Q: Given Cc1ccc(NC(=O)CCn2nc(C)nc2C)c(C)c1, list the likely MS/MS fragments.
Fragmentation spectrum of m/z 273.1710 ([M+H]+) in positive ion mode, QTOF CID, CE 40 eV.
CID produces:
120.081 100
98.071 40
148.076 35
105.070 31
176.107 10
134.097 10
122.096 5
79.054 4
103.055 4
133.089 4
148.113 4
77.039 3
158.096 3
161.083 3
91.054 2
131.085 2
CCS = 169.6
